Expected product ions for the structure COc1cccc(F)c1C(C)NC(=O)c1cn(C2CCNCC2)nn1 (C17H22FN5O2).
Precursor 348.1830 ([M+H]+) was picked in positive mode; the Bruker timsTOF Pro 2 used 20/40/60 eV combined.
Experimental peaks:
196.120 : 115 [C8H14N5O+]
153.071 : 999 [C9H10FO+]
138.048 : 98
133.065 : 30 [C9H9O+]
123.061 : 39 [C8H8F+]
103.054 : 270 [C8H7+]
84.081 : 214 [C5H10N+]
77.038 : 90 [C6H5+]
CCS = 186.9
